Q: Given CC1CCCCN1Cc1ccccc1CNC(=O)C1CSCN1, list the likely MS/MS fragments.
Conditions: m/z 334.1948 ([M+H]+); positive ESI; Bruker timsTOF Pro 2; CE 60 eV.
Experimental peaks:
(77.039 : 213) "C6H5+"
(79.054 : 109) "C6H7+"
(88.022 : 552) "C3H6NS+"
(91.055 : 298) "C7H7+"
(93.070 : 397) "C7H9+"
(103.054 : 144) "C8H7+"
(105.070 : 999) "C8H9+"
(115.054 : 95) "C9H7+"
(117.058 : 74) "C8H7N+"
(118.066 : 558) "C8H8N+"
(120.081 : 834) "C8H10N+"
(132.081 : 345) "C9H10N+"
(135.027 : 521)
(136.034 : 285)
(144.081 : 73) "C10H10N+"
(164.053 : 215) "C9H10NS+"
CCS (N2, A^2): 177.5
